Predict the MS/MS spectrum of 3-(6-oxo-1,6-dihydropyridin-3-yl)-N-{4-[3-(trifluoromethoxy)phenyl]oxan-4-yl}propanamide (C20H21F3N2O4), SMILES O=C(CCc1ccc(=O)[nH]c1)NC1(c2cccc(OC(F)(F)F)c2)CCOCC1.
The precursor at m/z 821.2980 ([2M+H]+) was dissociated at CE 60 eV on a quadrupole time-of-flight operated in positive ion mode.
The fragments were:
108.045  5 [C6H6NO+], 150.056  4, 167.082  100 [C8H11N2O2+], 201.052  7 [C10H8F3O+], 411.153  7 [C20H22F3N2O4+]
